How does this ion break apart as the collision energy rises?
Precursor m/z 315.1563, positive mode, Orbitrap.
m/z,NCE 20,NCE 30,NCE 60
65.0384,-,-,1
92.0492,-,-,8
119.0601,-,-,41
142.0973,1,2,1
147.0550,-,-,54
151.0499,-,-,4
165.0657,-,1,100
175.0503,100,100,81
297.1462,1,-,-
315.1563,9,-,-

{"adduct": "[M+H]+", "formula": "C15H18N6O2", "smiles": "CC(C)c1n[nH]c(CNC(=O)c2ccc3[nH]c(=O)n(C)c3c2)n1"}
